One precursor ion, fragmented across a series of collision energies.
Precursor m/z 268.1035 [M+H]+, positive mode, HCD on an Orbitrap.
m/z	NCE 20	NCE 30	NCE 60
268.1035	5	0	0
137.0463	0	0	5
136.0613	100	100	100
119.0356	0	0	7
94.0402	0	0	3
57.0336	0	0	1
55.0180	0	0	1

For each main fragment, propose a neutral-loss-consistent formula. 136.0613 C5H6N5+
Formula: C10H13N5O4
Natural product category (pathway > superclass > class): Carbohydrates > Nucleosides
Inferred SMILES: Nc1ncnc2c1ncn2C1OC(CO)C(O)C1O
